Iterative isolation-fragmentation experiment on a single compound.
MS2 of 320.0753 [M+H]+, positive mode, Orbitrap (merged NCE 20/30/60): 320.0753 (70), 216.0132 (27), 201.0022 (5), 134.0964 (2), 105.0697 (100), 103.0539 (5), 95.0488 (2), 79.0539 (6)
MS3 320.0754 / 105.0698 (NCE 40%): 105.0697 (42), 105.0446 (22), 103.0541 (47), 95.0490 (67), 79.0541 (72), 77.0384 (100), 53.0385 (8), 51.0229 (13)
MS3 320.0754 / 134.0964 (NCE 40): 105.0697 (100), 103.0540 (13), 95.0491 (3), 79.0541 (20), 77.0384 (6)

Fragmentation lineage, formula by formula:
C15H19BrN3+, minus C7H10BrN3 gives C8H9+
C15H19BrN3+, minus C6H7BrN2 gives C9H12N+
Formula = C15H18BrN3
Smiles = CC(c1ccccc1)N1CC(Cn2cc(Br)cn2)C1
Name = 4-bromo-1-{[1-(1-phenylethyl)azetidin-3-yl]methyl}-1H-pyrazole
